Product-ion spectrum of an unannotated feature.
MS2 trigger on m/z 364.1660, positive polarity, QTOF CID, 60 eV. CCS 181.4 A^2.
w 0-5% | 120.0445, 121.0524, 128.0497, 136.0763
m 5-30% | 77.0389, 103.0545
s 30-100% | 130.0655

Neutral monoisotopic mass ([M+H]+): 364.1660 - 1.0073 = 363.1587 Da
Candidates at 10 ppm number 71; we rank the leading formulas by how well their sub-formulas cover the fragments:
C14H21N9OS -0.7 ppm, 100%
C21H21N3O3 +1.2 ppm, 100%
C18H22FN3O4 -2.0 ppm, 100%
C19H26NO4P -3.4 ppm, 100%
Result: C21H21N3O3 (+1.2 ppm, RDBE 13). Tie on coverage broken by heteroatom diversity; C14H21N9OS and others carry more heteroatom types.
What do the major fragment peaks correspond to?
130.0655 C9H8N+, loss of C12H14N2O3
128.0497 C9H6N+, loss of C12H16N2O3
121.0524 C7H7NO+, loss of C14H15N2O2
120.0445 C7H6NO+, loss of C14H16N2O2
77.0389 C6H5+, loss of C15H17N3O3; phenyl
Fragment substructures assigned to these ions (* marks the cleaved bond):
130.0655 *Cc1cc2ccccc2[nH]1
128.0497 *Cc1cc2ccccc2[nH]1
121.0524 *N(*)c1ccccc1OC
120.0445 *N(*)c1ccccc1OC
Assigned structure COc1ccccc1N1CC(C(=O)NCc2cc3ccccc3[nH]2)CC1=O; molecular formula C21H21N3O3.
